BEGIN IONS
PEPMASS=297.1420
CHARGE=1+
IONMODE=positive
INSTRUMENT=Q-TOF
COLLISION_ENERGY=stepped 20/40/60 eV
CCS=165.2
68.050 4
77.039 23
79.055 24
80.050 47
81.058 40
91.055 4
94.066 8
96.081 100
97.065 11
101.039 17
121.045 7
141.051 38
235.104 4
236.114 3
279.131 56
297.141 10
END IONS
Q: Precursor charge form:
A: [M+H]+
Q: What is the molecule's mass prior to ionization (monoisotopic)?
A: 296.1336
Q: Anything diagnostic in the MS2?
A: 91.055 = benzyl/tropylium, 77.039 = phenyl
Q: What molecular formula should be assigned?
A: C15H18F2N2O2
Q: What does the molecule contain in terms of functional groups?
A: alcohol, urea, benzene ring, aryl fluoride
Q: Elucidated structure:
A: O=C(NCCc1cccc(F)c1F)N1CC(O)(C2CC2)C1
Q: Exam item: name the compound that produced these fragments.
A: 3-cyclopropyl-N-[2-(2,3-difluorophenyl)ethyl]-3-hydroxyazetidine-1-carboxamide
